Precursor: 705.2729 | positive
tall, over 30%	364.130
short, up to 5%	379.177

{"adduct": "[2M+Na]+", "neutral_mass": "341.1409", "formula": "C15H23N3O4S", "fragments": "364.130 C15H23N3NaO4S+", "instrument": "Bruker timsTOF Pro 2", "collision_energy": "40 eV", "ccs": "267.3"}
